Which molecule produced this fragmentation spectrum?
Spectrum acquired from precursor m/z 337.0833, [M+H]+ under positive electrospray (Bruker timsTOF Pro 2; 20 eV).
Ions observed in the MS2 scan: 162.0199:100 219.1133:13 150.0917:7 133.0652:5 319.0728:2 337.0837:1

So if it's [M+H]+, the molecule itself is 337.0833 - 1.0073 = 336.0760 Da.
formula_candidates=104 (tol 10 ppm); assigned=C13H15F3N2O3S; error=+1.4 ppm; rdbe=6
Formulas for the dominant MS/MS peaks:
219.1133 C12H15N2O2+, loss of CHF3OS
162.0199 C3H7F3NOS+, loss of C10H9NO2
150.0917 C9H12NO+, loss of C4H4F3NO2S
133.0652 C9H9O+, loss of C4H7F3N2O2S
Bond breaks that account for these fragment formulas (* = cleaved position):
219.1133 *CCNC(=O)NC1COc2ccccc2C1
162.0199 *NCCS(=O)C(F)(F)F
150.0917 *NC1COc2ccccc2C1
133.0652 *C1COc2ccccc2C1
Correct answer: O=C(NCCS(=O)C(F)(F)F)NC1COc2ccccc2C1 with formula C13H15F3N2O3S
